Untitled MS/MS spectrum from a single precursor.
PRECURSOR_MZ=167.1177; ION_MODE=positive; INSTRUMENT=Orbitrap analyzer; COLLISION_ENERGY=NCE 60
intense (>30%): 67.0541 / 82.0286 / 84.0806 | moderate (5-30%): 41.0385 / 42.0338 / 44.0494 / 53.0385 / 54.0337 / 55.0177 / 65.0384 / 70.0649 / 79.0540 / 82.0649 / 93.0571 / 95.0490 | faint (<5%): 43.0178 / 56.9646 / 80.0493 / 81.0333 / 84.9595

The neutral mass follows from [M+H]+ as 167.1177 - 1.0073 = 166.1104 Da.
A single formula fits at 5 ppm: C9H14N2O (-1.1 ppm; RDBE 4).
Top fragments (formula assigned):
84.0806 C5H10N+, loss of C4H5NO
82.0286 C4H4NO+, loss of C5H11N
67.0541 C5H7+, loss of C4H8N2O
53.0385 C4H5+, loss of C5H10N2O
44.0494 C2H6N+, loss of C7H9NO
Observed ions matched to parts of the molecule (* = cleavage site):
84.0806 *C1CCCN1C
82.0286 *c1cc(C)no1
Match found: C9H14N2O / Cc1cc(C2CCCN2C)on1
